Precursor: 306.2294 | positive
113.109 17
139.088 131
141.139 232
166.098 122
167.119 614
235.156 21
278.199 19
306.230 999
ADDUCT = [M+H]+
FORMULA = C16H27N5O
PRECURSOR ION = C16H28N5O+
GROUPS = tertiary amine, urea, pyrrolidine, pyrazole
SMILES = CC(C)Cn1cc(NC(=O)N2CCC(N3CCCC3)C2)cn1
INSTRUMENT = Bruker timsTOF Pro 2
COLLISION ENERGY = 20 eV
CCS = 180.3
